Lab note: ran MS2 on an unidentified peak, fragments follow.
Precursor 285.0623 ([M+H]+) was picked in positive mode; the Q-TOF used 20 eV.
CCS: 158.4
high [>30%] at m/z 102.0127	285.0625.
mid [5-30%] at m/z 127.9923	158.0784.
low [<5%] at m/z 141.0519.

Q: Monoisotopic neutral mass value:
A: 284.0543
Q: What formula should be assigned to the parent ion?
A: C11H11F2N4OS+
Q: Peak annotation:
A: 158.0784 C8H10F2N+, 127.9923 C3H2N3OS+, 102.0127 C2H4N3S+
Q: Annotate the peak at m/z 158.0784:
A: C8H10F2N+
Q: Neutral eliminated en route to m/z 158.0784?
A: C3HN3OS
Q: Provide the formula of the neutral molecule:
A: C11H10F2N4OS
Q: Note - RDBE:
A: 8
Q: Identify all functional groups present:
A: urea; benzene ring; aryl fluoride
Q: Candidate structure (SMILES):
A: O=C(NCCc1cc(F)cc(F)c1)Nc1cnns1
Q: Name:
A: 1-[2-(3,5-difluorophenyl)ethyl]-3-(1,2,3-thiadiazol-5-yl)urea
